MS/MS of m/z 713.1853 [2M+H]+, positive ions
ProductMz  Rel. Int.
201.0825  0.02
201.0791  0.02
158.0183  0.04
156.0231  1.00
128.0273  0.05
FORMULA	C15H18ClFN4OS
PRECURSOR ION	C30H37Cl2F2N8O2S2+
FRAGMENTS	156.0231 C5H6N3OS+
SMILES	Cc1nnc(SC(C)c2ccc(F)c(Cl)c2)n1CC(=O)N(C)C
INSTRUMENT	Bruker timsTOF Pro 2
COLLISION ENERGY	60 eV
CCS	253.4
